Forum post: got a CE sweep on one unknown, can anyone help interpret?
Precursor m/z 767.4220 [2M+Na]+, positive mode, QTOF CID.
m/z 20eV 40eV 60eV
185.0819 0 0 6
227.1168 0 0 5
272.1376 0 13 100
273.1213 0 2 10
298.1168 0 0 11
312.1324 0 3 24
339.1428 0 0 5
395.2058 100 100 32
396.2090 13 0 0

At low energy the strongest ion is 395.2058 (C20H28N4NaO3+), but at high energy 272.1376 (C13H19N3NaO2+) outgrows it.
Propose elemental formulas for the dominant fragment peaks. 395.2058 C20H28N4NaO3+, 272.1376 C13H19N3NaO2+. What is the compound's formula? C20H28N4O3. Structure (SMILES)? c1(NC(=O)CN(C)CC(=O)Nc2ccccc2CC)cc(C(C)(C)C)no1. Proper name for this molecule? N-(3-tert-butyl-1,2-oxazol-5-yl)-2-({[(2-ethylphenyl)carbamoyl]methyl}(methyl)amino)acetamide.
